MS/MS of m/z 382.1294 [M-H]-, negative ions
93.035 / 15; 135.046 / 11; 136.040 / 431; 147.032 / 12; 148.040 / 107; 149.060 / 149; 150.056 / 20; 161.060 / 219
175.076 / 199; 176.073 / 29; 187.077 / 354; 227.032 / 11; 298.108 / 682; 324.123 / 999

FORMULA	C21H21NO6
FRAGMENTS	324.123 C19H18NO4-, 298.108 C17H16NO4-, 136.040 C7H6NO2-
SMILES	O(CC(=O)O)c1cccc(C(=O)N2CCCC2c2cccc3c2OCCO3)c1
INSTRUMENT	Bruker timsTOF Pro 2
COLLISION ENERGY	40 eV
CCS	197.8
